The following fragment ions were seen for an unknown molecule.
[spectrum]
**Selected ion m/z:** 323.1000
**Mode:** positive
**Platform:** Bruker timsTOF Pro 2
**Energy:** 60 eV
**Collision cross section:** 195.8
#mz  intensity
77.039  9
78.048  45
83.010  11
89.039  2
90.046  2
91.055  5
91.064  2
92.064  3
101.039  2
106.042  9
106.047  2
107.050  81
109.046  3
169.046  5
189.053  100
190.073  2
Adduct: [M+H]+
Fragments: 189.053 C9H8F3O+, 169.046 C9H7F2O+, 83.010 C2H2F3+
Formula: C16H13F3N2O2
Rdbe: 10
Smiles: Cc1ccn(Cc2ccc(OCC(F)(F)F)cc2)c(=O)c1C#N
